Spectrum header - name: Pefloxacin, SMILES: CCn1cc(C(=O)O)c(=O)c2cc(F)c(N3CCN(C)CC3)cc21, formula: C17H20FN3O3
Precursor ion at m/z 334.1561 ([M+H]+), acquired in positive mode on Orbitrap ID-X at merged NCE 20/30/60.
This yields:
Product m/z | int
334.1557 | 0.46
290.1660 | 1.00
288.1507 | 0.06
233.1084 | 0.58
219.0927 | 0.08
218.0849 | 0.05
217.0769 | 0.04
205.0770 | 0.32
204.0692 | 0.10
203.0613 | 0.20
190.0659 | 0.04
185.0707 | 0.08
176.0741 | 0.08
70.0648 | 0.10
58.0648 | 0.21
42.0336 | 0.04
